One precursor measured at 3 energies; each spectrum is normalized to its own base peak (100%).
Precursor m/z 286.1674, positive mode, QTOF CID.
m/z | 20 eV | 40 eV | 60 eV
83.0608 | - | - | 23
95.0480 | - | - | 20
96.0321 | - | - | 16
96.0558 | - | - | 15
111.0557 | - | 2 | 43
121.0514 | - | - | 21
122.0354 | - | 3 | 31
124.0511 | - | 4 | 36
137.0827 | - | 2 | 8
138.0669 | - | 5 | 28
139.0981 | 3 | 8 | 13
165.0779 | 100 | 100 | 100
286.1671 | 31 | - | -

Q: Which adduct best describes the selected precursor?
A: [M+H]+
Q: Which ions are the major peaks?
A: 165.0779 C7H9N4O+, 139.0981 C6H11N4+, 124.0511 C5H6N3O+, 122.0354 C5H4N3O+, 121.0514 C5H5N4+, 96.0558 C4H6N3+
Q: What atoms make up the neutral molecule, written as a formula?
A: C15H19N5O
Q: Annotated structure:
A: CC(NC(=O)Nc1cncnc1N(C)C)c1ccccc1
